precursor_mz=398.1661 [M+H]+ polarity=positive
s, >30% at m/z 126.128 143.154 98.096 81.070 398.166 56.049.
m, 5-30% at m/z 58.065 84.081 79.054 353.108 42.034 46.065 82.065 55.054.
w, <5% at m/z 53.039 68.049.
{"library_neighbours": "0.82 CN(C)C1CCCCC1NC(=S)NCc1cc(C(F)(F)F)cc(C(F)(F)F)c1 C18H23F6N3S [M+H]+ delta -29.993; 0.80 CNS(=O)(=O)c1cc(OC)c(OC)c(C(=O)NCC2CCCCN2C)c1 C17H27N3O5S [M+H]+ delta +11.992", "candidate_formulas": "C17H21F6N3O (-0.1 ppm), C17H22ClF2N7 (-1.3 ppm), C14H28ClF4N3OS (+2.6 ppm), C15H26F6NO2P (-4.3 ppm); 54 CHNOPSFCl formulas within 5 ppm", "formula": "C17H21F6N3O", "smiles": "CN(C)C1CCCCC1NC(=O)Nc1cc(C(F)(F)F)cc(C(F)(F)F)c1", "instrument": "Orbitrap ID-X, MSn scans merged into one pseudo-MS2", "collision_energy": "merged NCE 20/30/40/60"}
